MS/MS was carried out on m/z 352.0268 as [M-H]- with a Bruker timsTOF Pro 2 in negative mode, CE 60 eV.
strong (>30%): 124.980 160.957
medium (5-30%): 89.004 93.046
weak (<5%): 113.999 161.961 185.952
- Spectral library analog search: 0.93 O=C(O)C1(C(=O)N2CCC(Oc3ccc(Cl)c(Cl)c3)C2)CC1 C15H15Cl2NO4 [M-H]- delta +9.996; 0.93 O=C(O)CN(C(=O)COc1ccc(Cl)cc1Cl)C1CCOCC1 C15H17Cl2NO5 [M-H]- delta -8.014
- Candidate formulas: C15H13Cl2N3O3 (+1.9 ppm), C12H14Cl2F5NO (-9.0 ppm), C20H13Cl2NO (-9.5 ppm); 127 CHNOPSFCl formulas within 10 ppm
- Formula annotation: C15H13Cl2N3O3
- Which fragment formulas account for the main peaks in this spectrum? 160.957 C6H3Cl2O-; 124.980 C6H2ClO-; 93.046 C5H5N2-
- Please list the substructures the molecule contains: amide; phenol; benzene ring; pyridine; aryl chloride
- Best-matching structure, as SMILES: O=C(CCNC(=O)c1c(O)cc(Cl)cc1Cl)Nc1ccncc1
- Compound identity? 3-[(2,4-dichloro-6-hydroxyphenyl)formamido]-N-(pyridin-4-yl)propanamide
